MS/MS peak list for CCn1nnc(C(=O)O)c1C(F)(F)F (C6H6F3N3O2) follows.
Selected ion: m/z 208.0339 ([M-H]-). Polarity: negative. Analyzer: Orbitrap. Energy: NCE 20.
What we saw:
164.0432;1.00 <C5H5F3N3->|136.0120;0.33 <C3HF3N3->|113.0214;0.42|106.9983;0.52|95.0108;0.39|75.0046;0.79|68.9951;0.24 <CF3->
